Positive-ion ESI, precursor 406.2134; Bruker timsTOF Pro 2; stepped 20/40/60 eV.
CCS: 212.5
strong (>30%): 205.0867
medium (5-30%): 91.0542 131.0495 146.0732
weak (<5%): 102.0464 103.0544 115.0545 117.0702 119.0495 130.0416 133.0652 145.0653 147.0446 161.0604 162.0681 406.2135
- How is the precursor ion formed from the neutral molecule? [M+H]+
- Give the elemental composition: C24H27N3O3
- Functional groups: amide, methoxy, tertiary amine, nitrile, benzene ring, piperazine
- Library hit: 4-({4-[3,4-dimethoxy-5-(prop-2-en-1-yl)benzoyl]piperazin-1-yl}methyl)benzonitrile
- Structural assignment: C=CCc1cc(C(=O)N2CCN(Cc3ccc(C#N)cc3)CC2)cc(OC)c1OC
